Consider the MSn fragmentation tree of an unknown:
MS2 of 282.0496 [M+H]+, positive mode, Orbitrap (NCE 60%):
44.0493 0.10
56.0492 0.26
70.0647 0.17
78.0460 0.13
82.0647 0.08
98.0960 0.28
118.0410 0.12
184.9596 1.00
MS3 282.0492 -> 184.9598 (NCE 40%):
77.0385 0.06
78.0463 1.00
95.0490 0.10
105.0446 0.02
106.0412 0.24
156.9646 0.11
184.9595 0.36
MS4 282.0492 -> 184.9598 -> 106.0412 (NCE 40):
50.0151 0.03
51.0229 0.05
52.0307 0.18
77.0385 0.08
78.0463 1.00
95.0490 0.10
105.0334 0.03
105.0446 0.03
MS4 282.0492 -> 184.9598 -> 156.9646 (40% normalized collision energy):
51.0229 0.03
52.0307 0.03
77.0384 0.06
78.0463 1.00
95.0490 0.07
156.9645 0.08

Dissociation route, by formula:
C13H17BrNO+ -(C6H11N)-> C7H6BrO+ -(Br)-> C7H6O+
C13H17BrNO+ -(C6H11N)-> C7H6BrO+ -(CO)-> C6H6Br+
Question: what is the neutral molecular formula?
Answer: C13H16BrNO
Question: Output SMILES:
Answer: Brc1ccc2c(c1)CCC1(CCNCC1)O2
